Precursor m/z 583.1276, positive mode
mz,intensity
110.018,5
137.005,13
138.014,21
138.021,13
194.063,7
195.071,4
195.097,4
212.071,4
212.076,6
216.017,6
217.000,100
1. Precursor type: [2M+H]+
2. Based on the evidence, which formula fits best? C11H17NO4S2
3. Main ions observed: 217.000 C8H9O3S2+; 138.014 C7H6OS+; 137.005 C7H5OS+
4. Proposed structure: Cc1sc(C(=O)NCC(C)O)cc1CS(C)(=O)=O
5. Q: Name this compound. N-[(2R)-2-hydroxypropyl]-4-(methanesulfonylmethyl)-5-methylthiophene-2-carboxamide
6. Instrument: Bruker timsTOF Pro 2
7. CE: 60 eV
8. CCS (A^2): 215.5
